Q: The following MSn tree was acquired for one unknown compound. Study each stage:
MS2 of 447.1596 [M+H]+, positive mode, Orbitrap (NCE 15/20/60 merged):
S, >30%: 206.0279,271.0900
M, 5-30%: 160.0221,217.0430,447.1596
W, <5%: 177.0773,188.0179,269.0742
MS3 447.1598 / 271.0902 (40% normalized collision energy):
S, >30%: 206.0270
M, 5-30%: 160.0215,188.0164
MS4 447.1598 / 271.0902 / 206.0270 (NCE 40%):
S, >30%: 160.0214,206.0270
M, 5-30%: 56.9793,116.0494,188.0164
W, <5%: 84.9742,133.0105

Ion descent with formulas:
C23H23N6O2S+, minus C8H8N4O gives C15H15N2OS+
Formula: C23H22N6O2S
Smiles: Cn1cc(-c2cnc(OC3CCN(C(=O)c4nc(-c5ccccc5)cs4)CC3)nc2)cn1
